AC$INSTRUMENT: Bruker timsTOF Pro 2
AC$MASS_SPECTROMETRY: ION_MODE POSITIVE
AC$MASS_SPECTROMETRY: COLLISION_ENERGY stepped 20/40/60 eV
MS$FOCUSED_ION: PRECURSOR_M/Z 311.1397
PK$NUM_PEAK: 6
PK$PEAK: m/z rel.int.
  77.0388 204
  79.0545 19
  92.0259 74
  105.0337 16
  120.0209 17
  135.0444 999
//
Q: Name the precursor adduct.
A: [M+H]+
Q: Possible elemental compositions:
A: C18H18N2O3 (+2.2 ppm), C15H22ClF3O (+4.2 ppm), C14H22F3O2P (+4.7 ppm); 39 CHNOPSFCl formulas within 10 ppm
Q: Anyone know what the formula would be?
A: C18H18N2O3
Q: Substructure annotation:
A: amide; lactam; methoxy; benzene ring
Q: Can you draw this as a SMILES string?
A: COc1ccccc1C(=O)N1CC(C)C(=O)Nc2ccccc21
Q: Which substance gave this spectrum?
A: 5-(2-methoxybenzoyl)-3-methyl-2,3,4,5-tetrahydro-1H-1,5-benzodiazepin-2-one
